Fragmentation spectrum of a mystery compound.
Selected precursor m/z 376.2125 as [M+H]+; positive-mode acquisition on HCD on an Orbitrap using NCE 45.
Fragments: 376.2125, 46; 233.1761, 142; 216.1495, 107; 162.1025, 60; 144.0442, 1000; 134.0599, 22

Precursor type [M+H]+; M(neutral) = 376.2125 - 1.0073 = 375.2052 Da.
How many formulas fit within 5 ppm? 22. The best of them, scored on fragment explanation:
C22H25N5O -1.8 ppm, 100%
C14H27ClFN9 -2.6 ppm, 92%
C19H26FN5O2 -4.9 ppm, 100%
Equal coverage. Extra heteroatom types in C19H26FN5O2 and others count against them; C22H25N5O stands (-1.8 ppm, RDBE 13).
Here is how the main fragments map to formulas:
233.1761 C13H21N4+, loss of C9H5NO
216.1495 C13H18N3+, loss of C9H8N2O
162.1025 C9H12N3+, loss of C13H14N2O
144.0442 C9H6NO+, loss of C13H20N4
Which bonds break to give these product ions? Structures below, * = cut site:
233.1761 *NC1CCN(c2cc3c(nn2)CCCC3)CC1
216.1495 *C1CCN(c2cc3c(nn2)CCCC3)CC1
144.0442 *C(=O)c1cccc2[nH]ccc12
The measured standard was N-(1-(5,6,7,8-tetrahydrocinnolin-3-yl)piperidin-4-yl)-1H-indole-4-carboxamide (C22H25N5O), SMILES O=C(NC1CCN(c2cc3c(nn2)CCCC3)CC1)c1cccc2[nH]ccc12.
